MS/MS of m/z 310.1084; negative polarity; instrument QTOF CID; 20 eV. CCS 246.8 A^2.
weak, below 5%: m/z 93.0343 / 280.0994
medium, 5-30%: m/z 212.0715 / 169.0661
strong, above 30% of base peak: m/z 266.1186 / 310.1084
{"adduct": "[M-H]-", "formula": "C18H17NO4", "smiles": "c1c(Oc2ccccc2)cccc1C(=O)N1CCC(C(=O)O)C1", "name": "1-(3-phenoxybenzoyl)pyrrolidine-3-carboxylic acid"}
